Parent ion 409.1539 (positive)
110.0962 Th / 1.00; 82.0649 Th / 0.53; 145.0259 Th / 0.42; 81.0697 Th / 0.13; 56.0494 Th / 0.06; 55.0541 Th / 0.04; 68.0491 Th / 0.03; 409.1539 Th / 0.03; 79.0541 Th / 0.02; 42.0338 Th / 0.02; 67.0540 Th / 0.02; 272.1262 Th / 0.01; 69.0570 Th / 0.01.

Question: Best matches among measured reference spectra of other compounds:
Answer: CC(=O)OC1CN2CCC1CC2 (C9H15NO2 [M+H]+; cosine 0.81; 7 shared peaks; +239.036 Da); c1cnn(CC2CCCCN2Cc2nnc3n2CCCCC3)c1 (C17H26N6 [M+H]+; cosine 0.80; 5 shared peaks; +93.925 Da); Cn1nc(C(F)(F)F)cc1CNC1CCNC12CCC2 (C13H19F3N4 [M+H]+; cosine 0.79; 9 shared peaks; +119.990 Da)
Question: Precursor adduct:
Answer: [M+H]+
Question: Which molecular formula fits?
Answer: C21H20F4N2O2
Question: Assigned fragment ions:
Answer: 145.0259 C7H4F3+, 110.0962 C7H12N+, 82.0649 C5H8N+, 81.0697 C6H9+, 68.0491 C4H6N+, 56.0494 C3H6N+, 55.0541 C4H7+
Question: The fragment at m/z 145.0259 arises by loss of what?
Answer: C14H17FN2O2
Question: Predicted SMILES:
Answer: O=C(OC1CN2CCC1CC2)N(Cc1cc(F)c(F)c(F)c1)c1cccc(F)c1
Question: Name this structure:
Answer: Tarafenacin
Question: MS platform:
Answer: Orbitrap ID-X
Question: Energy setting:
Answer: NCE 45
